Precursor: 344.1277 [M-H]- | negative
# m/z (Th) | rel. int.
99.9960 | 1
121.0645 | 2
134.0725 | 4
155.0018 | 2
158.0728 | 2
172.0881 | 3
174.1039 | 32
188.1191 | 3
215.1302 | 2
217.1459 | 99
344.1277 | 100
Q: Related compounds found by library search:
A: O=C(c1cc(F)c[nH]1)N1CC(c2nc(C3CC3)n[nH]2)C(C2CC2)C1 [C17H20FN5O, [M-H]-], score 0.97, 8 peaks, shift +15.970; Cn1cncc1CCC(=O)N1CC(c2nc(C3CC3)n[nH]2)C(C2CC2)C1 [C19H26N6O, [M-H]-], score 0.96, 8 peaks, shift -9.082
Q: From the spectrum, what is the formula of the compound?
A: C17H20ClN5O
Q: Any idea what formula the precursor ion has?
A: C17H19ClN5O-
Q: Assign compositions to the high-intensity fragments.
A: 217.1459 C12H17N4-, 188.1191 C11H14N3-, 174.1039 C10H12N3-, 134.0725 C7H8N3-
Q: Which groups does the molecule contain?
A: amide; pyrrolidine; aryl chloride
Q: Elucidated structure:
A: O=C(c1cc(Cl)c[nH]1)N1CC(c2nc(C3CC3)n[nH]2)C(C2CC2)C1
Q: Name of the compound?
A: 5-[(3R,4R)-1-(4-chloro-1H-pyrrole-2-carbonyl)-4-cyclopropylpyrrolidin-3-yl]-3-cyclopropyl-1H-1,2,4-triazole
Q: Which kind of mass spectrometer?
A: Bruker timsTOF Pro 2
Q: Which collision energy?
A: 20/40/60 eV combined
Q: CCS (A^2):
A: 194.8
